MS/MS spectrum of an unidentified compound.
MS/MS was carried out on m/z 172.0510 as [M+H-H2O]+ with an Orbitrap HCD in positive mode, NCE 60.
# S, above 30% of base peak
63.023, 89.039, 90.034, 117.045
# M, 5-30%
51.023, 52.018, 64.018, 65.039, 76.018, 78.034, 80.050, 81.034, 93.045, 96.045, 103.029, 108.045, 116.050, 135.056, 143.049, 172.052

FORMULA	C9H7N3O2
SMILES	O=C(O)c1cccnc1-n1cccn1
